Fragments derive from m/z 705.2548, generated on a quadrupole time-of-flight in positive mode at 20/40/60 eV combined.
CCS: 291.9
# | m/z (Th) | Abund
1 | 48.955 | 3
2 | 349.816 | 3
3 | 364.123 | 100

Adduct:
[2M+Na]+
Which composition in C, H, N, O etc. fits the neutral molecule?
C17H19N5OS
What's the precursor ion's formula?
C34H38N10NaO2S2+
